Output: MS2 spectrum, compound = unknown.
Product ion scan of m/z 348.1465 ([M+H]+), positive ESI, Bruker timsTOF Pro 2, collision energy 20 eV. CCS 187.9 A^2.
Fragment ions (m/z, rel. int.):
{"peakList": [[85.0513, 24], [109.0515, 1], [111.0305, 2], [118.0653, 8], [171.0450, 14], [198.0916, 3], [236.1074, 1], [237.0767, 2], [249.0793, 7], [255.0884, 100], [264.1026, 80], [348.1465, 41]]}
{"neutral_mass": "347.1382", "fragments": "264.1026 C17H14NO2+; 255.0884 C13H11N4O2+; 171.0450 C11H7O2+; 118.0653 C8H8N+; 85.0513 C2H5N4+", "formula": "C19H17N5O2", "smiles": "CC1=C(C(=O)Nc2ccccc2)C(c2cccc(O)c2)n2ncnc2N1"}
